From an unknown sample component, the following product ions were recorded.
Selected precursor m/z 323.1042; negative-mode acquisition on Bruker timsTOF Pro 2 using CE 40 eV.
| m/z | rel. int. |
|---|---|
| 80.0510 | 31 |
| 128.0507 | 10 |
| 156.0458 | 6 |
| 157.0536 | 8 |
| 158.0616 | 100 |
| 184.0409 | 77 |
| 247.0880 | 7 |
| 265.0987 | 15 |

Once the [M-H]- adduct is accounted for, M = 323.1042 + 1.0073 = 324.1115 Da.
Searched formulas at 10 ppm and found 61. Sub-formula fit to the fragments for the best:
C11H16N8O2S -0.7 ppm, 100%
C18H16N2O4 +1.4 ppm, 100%
C15H17FN2O5 -2.1 ppm, 100%
C13H17ClN6O2 +4.1 ppm, 100%
Tied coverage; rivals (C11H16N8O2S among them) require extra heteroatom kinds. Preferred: C18H16N2O4, +1.4 ppm, RDBE 12.
Working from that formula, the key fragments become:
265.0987 C16H13N2O2-, loss of C2H2O2
247.0880 C16H11N2O-, loss of C2H4O3
184.0409 C11H6NO2-, loss of C7H9NO2
158.0616 C10H8NO-, loss of C8H7NO3
157.0536 C10H7NO-, loss of C8H8NO3
156.0458 C10H6NO-, loss of C8H9NO3
128.0507 C9H6N-, loss of C9H9NO4
80.0510 C5H6N-, loss of C13H9NO4
Portions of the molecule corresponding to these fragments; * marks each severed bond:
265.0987 *Oc1ccc(NC(=O)c2c[nH]cc2C)c2ccccc12
247.0880 *c1ccc(NC(=O)c2c[nH]cc2C)c2ccccc12
184.0409 *Oc1ccc(NC(*)=O)c2ccccc12
158.0616 *Nc1ccc(O*)c2ccccc12
The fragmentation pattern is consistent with Cc1c[nH]cc1C(=O)Nc1ccc(OCC(=O)O)c2ccccc12, formula C18H16N2O4.
